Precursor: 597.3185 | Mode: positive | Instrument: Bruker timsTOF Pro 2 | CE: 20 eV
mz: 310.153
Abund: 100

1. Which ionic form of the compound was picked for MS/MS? [2M+Na]+
2. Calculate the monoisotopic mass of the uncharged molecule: 287.1634
3. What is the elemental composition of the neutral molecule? C16H21N3O2
4. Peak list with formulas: 310.153 C16H21N3NaO2+
